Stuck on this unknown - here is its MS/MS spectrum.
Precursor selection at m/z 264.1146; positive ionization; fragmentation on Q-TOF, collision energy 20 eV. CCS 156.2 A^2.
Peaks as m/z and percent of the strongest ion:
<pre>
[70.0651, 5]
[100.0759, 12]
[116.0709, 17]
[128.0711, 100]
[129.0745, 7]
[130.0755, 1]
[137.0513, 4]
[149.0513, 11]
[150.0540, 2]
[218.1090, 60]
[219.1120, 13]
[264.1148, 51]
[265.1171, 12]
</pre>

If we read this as [M+H]+, the neutral should be 264.1146 - 1.0073 = 263.1073 Da.
Candidate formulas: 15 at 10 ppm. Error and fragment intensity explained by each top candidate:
C14H18NO2P -0.7 ppm, 55%
C13H14FN3O2 +1.2 ppm, 86%
C10H15F2N3O3 -3.1 ppm, 55%
Best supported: C13H14FN3O2, mass error +1.2 ppm, RDBE 8.
What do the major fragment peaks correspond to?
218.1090 C12H13FN3+, loss of formic acid (or H2O + CO) (CH2O2)
149.0513 C8H6FN2+, loss of C5H9NO2
128.0711 C6H10NO2+, loss of C7H5FN2
116.0709 C5H10NO2+, loss of C8H5FN2
100.0759 C5H10NO+, loss of C8H5FN2O
Candidate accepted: O=C(O)C1CCCN1Cc1nc2c(F)cccc2[nH]1, C13H14FN3O2.
